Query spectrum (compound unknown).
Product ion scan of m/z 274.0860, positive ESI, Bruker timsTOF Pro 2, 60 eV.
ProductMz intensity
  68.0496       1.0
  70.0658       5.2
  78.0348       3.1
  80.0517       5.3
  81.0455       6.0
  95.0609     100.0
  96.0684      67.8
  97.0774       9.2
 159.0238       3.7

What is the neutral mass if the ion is [M+H]+? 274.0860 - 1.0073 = 273.0787 Da.
Taking C10H15N3O4S from the 36 candidates at 10 ppm (+1.5 ppm error, RDBE 5).
Interpreting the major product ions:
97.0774 C5H9N2+, loss of C5H7NO4S
96.0684 C5H8N2+, loss of C5H8NO4S
95.0609 C5H7N2+, loss of C5H9NO4S
81.0455 C4H5N2+, loss of C6H11NO4S
70.0658 C4H8N+, loss of C6H8N2O4S; pyrrolinium (proline/pyrrolidine immonium)
The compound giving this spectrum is 1-[(1,5-dimethyl-1H-pyrazol-4-yl)sulfonyl]pyrrolidine-2-carboxylic acid, C10H15N3O4S, SMILES Cc1c(S(=O)(=O)N2CCCC2C(=O)O)cnn1C.
